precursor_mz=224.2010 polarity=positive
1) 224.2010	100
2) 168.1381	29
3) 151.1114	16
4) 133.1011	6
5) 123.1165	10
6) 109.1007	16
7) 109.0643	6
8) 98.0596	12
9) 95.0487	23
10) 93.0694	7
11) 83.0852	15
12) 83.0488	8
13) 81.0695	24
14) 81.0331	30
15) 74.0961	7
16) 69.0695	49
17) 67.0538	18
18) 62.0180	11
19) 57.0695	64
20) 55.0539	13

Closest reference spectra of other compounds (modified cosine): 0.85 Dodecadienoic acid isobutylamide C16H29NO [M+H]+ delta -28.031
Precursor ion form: [M+H]+
Formula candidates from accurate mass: C14H25NO (+0.5 ppm)
Anyone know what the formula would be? C14H25NO
Fragment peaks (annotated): 168.1381 C10H18NO+; 151.1114 C10H15O+; 95.0487 C6H7O+; 81.0695 C6H9+; 81.0331 C5H5O+; 69.0695 C5H9+; 67.0538 C5H7+; 57.0695 C4H9+
Compound: Pellitorine
Structure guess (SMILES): C(CC)CCC=CC=CC(=O)NCC(C)C
MS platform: Orbitrap ID-X
Energy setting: NCE 30
